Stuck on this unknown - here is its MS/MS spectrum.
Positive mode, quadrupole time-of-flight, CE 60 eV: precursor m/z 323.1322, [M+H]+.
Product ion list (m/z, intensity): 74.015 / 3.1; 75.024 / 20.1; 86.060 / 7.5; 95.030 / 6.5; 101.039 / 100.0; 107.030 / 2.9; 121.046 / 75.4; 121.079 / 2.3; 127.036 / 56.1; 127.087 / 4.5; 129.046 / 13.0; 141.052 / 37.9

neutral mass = 322.1241
precursor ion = C15H17F2N4O2+
formula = C15H16F2N4O2
smiles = O=C(CCc1cc(F)ccc1F)NC1COCC1n1ccnn1
